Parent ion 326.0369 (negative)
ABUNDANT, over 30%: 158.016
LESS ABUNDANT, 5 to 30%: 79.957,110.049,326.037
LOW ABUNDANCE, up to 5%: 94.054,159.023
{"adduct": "[M-H]-", "neutral_mass": "327.0444", "candidate_formulas": "C11H7F6N3O2 (-0.2 ppm), C13H14ClN3O3S (-0.8 ppm), C10H8F2N7O2P (-1.0 ppm); 48 CHNOPSFCl formulas within 5 ppm", "formula": "C13H14ClN3O3S", "fragments": "94.054 C5H6N2-; 79.957 O3S-", "smiles": "Cc1n[nH]c(C)c1S(=O)(=O)N1CCOc2ccc(Cl)cc21", "instrument": "Orbitrap ID-X", "collision_energy": "NCE 30%"}
